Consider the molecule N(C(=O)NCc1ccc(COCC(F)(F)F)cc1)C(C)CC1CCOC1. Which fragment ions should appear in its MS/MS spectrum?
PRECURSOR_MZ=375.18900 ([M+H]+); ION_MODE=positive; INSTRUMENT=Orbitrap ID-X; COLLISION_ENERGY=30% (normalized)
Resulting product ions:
strong (>30%): 203.06798 130.12244
medium (5-30%): 128.10672 156.10197 95.08532 120.08040
